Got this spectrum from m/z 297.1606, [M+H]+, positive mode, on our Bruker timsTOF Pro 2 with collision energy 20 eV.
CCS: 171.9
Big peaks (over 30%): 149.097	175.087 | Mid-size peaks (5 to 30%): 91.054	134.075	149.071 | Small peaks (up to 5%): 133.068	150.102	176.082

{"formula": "C18H20N2O2", "precursor_ion": "C18H21N2O2+", "rdbe": "10", "groups": "lactam; methoxy; aniline nitrogen; benzene ring", "smiles": "COc1ccc(C)cc1C(C)Nc1ccc2c(c1)C(=O)NC2", "name": "6-{[1-(2-methoxy-5-methylphenyl)ethyl]amino}-2,3-dihydro-1H-isoindol-1-one"}
